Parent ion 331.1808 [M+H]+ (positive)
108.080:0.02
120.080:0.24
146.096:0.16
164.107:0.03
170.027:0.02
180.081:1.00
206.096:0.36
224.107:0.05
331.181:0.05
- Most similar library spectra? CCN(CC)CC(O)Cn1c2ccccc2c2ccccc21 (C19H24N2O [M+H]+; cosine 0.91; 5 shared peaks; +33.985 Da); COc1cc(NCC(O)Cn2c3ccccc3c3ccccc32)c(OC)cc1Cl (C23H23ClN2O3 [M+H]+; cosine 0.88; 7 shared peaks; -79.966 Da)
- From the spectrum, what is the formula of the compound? C22H22N2O
- Peak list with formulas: 206.096 C15H12N+; 180.081 C13H10N+; 120.080 C8H10N+
- Structure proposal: c1cc(C)ccc1NCC(O)Cn1c2ccccc2c2ccccc21
- Instrument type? Orbitrap ID-X
- Energy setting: 30% (normalized)
